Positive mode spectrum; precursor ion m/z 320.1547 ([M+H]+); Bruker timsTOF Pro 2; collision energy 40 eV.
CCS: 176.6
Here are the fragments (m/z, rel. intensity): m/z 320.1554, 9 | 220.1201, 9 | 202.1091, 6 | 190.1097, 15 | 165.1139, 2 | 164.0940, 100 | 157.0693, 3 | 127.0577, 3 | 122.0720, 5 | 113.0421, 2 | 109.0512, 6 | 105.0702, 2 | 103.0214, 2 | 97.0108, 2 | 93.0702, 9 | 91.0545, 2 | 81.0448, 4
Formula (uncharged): C15H21N5OS. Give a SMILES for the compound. Cc1nc2ncnn2c(NC2CCOC3(CCSC3)C2)c1C.
